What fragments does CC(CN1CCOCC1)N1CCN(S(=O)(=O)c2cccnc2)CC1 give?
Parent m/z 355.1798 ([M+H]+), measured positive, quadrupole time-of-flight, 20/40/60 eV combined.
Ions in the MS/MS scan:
70.065 (23), 72.081 (29), 82.065 (25), 84.081 (147), 86.060 (21), 97.077 (67), 98.097 (56), 111.092 (26), 125.108 (45), 126.115 (152), 128.107 (999), 268.112 (312), 270.109 (23), 355.180 (631)
Collision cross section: 177.0
